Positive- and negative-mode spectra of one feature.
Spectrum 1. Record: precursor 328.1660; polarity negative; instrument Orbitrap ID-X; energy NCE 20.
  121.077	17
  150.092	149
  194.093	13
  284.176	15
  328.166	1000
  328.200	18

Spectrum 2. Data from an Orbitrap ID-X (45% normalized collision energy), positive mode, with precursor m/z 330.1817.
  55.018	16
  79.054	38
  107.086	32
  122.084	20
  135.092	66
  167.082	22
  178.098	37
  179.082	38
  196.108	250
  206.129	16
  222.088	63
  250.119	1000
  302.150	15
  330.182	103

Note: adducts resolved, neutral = 329.1733 from 328.1660 as [M-H]-, 329.1744 from 330.1817 as [M+H]+.
formula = C18H23N3O3
fragments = from the [M+H]+ precursor, 250.119 C12H16N3O3+; 222.088 C10H12N3O3+; 196.108 C9H14N3O2+; 135.092 C8H11N2+; 79.054 C6H7+
smiles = Cn1cncc1C1CN(C(=O)C2CC3C=CC2CC3)CC1C(=O)O
